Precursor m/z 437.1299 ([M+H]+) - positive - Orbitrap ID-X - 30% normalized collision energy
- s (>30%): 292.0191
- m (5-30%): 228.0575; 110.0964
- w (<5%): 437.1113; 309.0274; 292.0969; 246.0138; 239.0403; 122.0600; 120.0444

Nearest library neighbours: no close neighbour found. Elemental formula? C21H25ClN2O4S. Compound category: Lipids and lipid-like molecules > Fatty Acyls > Fatty acids and conjugates. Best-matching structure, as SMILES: CN1c2ccccc2C(NCCCCCCC(=O)O)c2ccc(Cl)cc2S1(=O)=O. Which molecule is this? Tianeptine.
